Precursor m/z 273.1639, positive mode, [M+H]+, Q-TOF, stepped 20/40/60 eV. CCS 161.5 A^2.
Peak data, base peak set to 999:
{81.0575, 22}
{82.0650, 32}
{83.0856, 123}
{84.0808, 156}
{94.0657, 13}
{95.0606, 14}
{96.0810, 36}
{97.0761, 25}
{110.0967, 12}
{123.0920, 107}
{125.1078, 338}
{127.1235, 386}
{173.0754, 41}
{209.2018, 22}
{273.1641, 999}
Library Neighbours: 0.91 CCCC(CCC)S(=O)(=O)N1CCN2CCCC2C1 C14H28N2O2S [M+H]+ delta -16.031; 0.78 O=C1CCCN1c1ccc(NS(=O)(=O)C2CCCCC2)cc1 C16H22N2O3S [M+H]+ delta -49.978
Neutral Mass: 272.1558
Formula: C13H24N2O2S
Smiles: O=S(=O)(C1CCCCC1)N1CCN2CCCC2C1
